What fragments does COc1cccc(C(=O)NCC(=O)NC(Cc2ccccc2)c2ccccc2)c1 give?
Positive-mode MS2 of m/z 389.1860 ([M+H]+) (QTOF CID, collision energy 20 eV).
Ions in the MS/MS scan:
 ProductMz     height
---------------------
  135.0446         32
  164.0695         11
  181.1024        100
  192.0673         68
  198.1256         12
  211.1014         11
Ion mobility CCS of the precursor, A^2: 206.8
